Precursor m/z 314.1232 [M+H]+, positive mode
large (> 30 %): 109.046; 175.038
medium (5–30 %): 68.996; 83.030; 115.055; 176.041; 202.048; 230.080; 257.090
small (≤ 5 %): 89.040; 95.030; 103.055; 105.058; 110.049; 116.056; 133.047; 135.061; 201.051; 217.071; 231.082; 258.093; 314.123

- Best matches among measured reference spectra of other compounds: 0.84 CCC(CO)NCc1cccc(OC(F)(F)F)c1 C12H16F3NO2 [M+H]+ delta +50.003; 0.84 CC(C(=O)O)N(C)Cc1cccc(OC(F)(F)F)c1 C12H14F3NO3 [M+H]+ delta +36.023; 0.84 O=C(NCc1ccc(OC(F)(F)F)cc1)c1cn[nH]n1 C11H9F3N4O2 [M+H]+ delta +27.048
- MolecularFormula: C13H14F3N5O
- What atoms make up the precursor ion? C13H15F3N5O+
- Assigned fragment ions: 230.080 C11H11F3NO+, 202.048 C9H7F3NO+, 175.038 C8H6F3O+
- What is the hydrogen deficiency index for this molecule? 8
- Suggested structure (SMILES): Cn1nnnc1CNC1(c2cccc(OC(F)(F)F)c2)CC1
- MS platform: Bruker timsTOF Pro 2
- Energy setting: stepped 20/40/60 eV
- Collision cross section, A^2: 171.8
